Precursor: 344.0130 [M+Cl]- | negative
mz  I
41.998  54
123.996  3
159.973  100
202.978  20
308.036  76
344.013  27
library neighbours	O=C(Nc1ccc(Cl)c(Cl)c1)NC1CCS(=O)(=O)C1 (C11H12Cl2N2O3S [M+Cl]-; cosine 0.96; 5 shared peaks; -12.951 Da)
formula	C14H13Cl2N3O
fragments	308.036 C14H12Cl2N3O-, 202.978 C7H5Cl2N2O-, 159.973 C6H4Cl2N-, 41.998 CNO-
groups	urea; benzene ring; pyridine; aryl chloride
smiles	O=C(NCCc1ccncc1)Nc1ccc(Cl)c(Cl)c1
name	N-(3,4-dichlorophenyl)-N'-[2-(4-pyridinyl)ethyl]urea
instrument	Orbitrap ID-X, MSn scans merged into one pseudo-MS2
collision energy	stepped or merged NCE 15/20/40/60
